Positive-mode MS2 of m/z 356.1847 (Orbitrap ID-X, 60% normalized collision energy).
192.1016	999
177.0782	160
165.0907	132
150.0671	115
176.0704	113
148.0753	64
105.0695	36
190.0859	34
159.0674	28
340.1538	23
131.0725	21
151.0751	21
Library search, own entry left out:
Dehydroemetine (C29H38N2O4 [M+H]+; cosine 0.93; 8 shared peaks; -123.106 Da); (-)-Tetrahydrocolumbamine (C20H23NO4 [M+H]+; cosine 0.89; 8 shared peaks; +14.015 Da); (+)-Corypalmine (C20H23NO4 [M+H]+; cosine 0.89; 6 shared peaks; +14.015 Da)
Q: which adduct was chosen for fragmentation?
[M+H]+
Formula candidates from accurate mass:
C16H34ClNOS2 (+1.1 ppm), C11H23F2N7O4 (-1.5 ppm), C15H34NO2PS2 (+1.6 ppm), C21H25NO4 (-2.6 ppm), C14H30NO7P (+4.0 ppm); 22 CHNOPSFCl formulas within 5 ppm
Suggest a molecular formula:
C21H25NO4
Fragmentation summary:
192.1016 C11H14NO2+, 177.0782 C10H11NO2+, 165.0907 C10H13O2+
Single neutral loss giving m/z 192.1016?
C10H12O2
Degrees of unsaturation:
10
Record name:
D-Tetrahydropalmatine
Structure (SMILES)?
COc1cc2c(cc1OC)C1Cc3ccc(OC)c(OC)c3CN1CC2
